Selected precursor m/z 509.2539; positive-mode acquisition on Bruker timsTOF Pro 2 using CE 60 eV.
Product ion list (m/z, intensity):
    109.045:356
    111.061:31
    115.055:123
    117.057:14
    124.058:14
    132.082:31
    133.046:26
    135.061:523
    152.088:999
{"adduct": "[2M+H]+", "formula": "C13H16F2N2O", "precursor_ion": "C26H33F4N4O2+", "fragments": "132.082 C6H11FNO+", "smiles": "O=C(NCCCF)NC1CC1c1cccc(F)c1"}
